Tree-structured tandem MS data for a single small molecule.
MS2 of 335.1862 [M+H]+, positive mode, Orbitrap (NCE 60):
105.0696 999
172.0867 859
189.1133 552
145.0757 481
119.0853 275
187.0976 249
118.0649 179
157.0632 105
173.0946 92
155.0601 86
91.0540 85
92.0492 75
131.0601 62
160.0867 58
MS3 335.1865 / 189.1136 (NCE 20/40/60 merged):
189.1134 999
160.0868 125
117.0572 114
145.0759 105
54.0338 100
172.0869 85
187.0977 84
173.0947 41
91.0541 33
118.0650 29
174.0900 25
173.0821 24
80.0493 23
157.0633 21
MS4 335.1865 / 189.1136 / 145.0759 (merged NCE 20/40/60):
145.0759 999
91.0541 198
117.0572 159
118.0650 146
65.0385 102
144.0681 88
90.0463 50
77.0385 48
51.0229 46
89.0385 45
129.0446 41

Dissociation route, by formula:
C20H23N4O+, minus C10H10O gives C10H13N4+, minus CH4N2 gives C9H9N2+
1. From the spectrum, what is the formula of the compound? C20H22N4O
2. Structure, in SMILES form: Cc1ccccc1CCC(=O)NCc1cncc(-c2ccnn2C)c1
